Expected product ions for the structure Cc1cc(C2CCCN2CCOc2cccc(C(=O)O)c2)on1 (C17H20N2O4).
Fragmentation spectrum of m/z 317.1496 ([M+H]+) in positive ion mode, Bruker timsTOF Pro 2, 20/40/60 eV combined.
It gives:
234.1131 100 C13H16NO3+
317.1499 54 C17H21N2O4+
299.1397 14 C17H19N2O3+
96.0813 12 C6H10N+
176.0713 11 C10H10NO2+
97.0887 11 C6H11N+
179.1186 8 C10H15N2O+
82.0290 8 C4H4NO+
CCS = 174.1
